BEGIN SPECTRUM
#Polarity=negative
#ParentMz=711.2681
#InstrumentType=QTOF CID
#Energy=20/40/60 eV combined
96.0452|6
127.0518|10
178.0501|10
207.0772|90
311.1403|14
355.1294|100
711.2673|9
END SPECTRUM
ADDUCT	[2M-H]-
FORMULA	C19H20N2O5
RDBE	11
SMILES	O=C(O)c1ccc(CNC(=O)C2CC(=O)N(CCc3ccccc3)C2)o1
